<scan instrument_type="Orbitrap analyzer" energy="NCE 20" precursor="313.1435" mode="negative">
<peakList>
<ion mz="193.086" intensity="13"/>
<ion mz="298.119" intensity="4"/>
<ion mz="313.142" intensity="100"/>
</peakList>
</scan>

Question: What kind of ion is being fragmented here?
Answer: [M-H]-
Question: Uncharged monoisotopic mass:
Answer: 314.1518
Question: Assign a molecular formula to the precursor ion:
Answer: C19H21O4-
Question: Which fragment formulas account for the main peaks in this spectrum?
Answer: 298.119 C18H18O4-
Question: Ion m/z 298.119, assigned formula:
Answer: C18H18O4-
Question: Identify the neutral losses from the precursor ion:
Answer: CH3 (a methyl radical) to 298.119
Question: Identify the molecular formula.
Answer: C19H22O4
Question: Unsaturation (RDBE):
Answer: 9
Question: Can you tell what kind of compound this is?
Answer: Aryltetralin lignans
Question: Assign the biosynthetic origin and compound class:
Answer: Shikimates and Phenylpropanoids / Lignans
Question: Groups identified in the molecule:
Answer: phenol, methoxy, benzene ring
Question: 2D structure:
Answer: COc1cc2c(cc1O)C(c1ccc(O)c(O)c1)C(C)C(C)C2
Question: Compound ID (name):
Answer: (+)-(7'S,8S,8'S)-3',4,4'-trihydroxy-5-methoxy-2,7'-cyclolignan
Question: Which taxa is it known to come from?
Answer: Machilus robusta
